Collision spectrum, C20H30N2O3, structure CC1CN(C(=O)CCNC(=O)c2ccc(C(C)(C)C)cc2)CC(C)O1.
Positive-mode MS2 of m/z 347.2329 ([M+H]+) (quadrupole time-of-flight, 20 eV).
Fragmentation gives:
strong (>30%): 232.134 347.234
medium (5-30%): 116.108 161.097 170.118
CCS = 199.0
